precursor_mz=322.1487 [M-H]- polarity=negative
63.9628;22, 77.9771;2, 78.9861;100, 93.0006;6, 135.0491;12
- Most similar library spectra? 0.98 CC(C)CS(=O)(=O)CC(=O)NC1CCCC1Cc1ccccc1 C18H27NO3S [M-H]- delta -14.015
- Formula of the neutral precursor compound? C17H25NO3S
- Precursor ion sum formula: C17H24NO3S-
- Major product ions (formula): 135.0491 C5H11O2S-; 93.0006 C2H5O2S-; 78.9861 CH3O2S-; 63.9628 O2S-
- What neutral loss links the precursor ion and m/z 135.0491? C12H13NO
- Molecular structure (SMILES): CC(C)CS(=O)(=O)CC(=O)NC1CCCCc2ccccc21
- What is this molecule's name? 2-(2-methylpropanesulfonyl)-N-{6,7,8,9-tetrahydro-5H-benzo[7]annulen-5-yl}acetamide
- Instrument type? Bruker timsTOF Pro 2
- Collision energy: 40 eV
- CCS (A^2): 179.1
